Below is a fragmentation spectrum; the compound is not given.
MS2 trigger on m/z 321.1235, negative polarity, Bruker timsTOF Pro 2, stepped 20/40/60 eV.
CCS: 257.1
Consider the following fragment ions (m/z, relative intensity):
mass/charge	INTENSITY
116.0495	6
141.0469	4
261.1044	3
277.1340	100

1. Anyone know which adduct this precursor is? [M-H]-
2. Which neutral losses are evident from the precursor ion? CO2 (carbon dioxide) to 277.1340
3. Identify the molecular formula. C19H18N2O3
4. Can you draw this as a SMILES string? CC(C)(C(=O)O)c1ccc(NC(=O)c2cccc3cc[nH]c23)cc1
